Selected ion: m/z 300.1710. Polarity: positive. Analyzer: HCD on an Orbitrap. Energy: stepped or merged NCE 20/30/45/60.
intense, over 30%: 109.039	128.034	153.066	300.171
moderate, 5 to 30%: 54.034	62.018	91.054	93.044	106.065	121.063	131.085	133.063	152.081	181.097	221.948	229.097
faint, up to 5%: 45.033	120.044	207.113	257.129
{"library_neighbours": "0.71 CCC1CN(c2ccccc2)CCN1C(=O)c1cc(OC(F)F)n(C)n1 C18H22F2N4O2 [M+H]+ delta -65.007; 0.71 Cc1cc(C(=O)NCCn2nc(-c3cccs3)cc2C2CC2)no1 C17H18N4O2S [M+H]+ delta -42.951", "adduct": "[M+H]+", "candidate_formulas": "C9H23ClFN7O (+0.2 ppm), C17H21N3O2 (+1.2 ppm), C9H25N5O4S (+3.3 ppm); 12 CHNOPSFCl formulas within 5 ppm", "formula": "C17H21N3O2", "fragments": "229.097 C13H13N2O2+, 153.066 C7H9N2O2+, 109.039 C5H5N2O+", "groups": "amide; aniline nitrogen; benzene ring; piperazine", "smiles": "CCC1CN(c2ccccc2)CCN1C(=O)c1coc(C)n1"}
